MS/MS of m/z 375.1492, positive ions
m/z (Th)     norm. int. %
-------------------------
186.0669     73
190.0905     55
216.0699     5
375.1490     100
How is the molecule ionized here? [M+H]+
Candidate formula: C18H22N4O3S
Which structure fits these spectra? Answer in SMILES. O=C(Nc1ccn(-c2ccccc2)n1)N1CCC2(CCC2)S(=O)(=O)CC1
Instrument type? Bruker timsTOF Pro 2
CE: 20 eV
Collision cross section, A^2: 190.2
